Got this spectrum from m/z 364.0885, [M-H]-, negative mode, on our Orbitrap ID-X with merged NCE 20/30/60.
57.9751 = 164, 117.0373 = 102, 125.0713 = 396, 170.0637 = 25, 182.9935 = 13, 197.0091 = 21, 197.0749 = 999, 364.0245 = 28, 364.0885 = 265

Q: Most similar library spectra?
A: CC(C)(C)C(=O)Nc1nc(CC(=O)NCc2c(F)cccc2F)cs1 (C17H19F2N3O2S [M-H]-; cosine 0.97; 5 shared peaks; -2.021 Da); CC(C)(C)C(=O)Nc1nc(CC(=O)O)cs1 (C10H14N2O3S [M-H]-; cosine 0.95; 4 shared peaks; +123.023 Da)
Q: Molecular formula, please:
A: C17H20ClN3O2S
Q: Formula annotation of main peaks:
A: 197.0749 C9H13N2OS-
Q: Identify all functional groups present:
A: amide; benzene ring; thiazole; aryl chloride
Q: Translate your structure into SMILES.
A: Cc1ccc(NC(=O)Cc2csc(NC(=O)C(C)(C)C)n2)cc1Cl
